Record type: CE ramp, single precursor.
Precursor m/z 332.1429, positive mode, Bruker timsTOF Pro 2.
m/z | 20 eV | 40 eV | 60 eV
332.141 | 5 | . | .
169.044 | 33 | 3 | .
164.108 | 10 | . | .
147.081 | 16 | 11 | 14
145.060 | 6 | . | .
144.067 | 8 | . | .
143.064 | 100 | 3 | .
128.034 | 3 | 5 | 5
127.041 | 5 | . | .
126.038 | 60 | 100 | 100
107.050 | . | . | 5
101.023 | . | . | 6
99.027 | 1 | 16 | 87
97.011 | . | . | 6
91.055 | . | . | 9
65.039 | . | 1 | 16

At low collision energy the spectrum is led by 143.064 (C6H11N2S+); at high energy, 126.038 (C6H8NS+) takes over.
Name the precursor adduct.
[M+H]+
Identify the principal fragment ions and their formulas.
169.044 C7H9N2OS+, 164.108 C10H14NO+, 147.081 C10H11O+, 143.064 C6H11N2S+, 126.038 C6H8NS+, 65.039 C5H5+
Elemental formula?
C17H21N3O2S
Inferred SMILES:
CCc1cnc(CNC(=O)NCCc2ccc3c(c2)CCO3)s1
